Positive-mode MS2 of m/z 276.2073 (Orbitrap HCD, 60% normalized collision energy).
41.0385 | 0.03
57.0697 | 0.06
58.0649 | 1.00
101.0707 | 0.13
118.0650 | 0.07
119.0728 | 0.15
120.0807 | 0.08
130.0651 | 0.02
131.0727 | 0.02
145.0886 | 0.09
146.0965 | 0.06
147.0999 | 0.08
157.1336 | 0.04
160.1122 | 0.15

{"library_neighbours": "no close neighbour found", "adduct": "[M+H]+", "neutral_mass": "275.1998", "formula": "C16H25N3O", "diagnostic_ions": "57.0697 = butyl cation", "groups": "aniline nitrogen; urea; benzene ring", "smiles": "CCC(C)NC(=O)NCC(C)N1CCc2ccccc21"}
